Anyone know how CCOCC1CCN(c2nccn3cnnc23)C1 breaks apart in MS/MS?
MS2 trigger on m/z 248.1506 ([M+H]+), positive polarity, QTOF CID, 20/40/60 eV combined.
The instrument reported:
strong (>30%): 121.051 [C5H5N4+] 148.062 [C6H6N5+] 202.109 [C10H12N5+] 248.151 [C12H18N5O+]
medium (5-30%): 94.040 174.078 [C8H8N5+]
weak (<5%): 67.030 82.066 [C5H8N+] 136.062 [C5H6N5+] 147.067 [C7H7N4+]
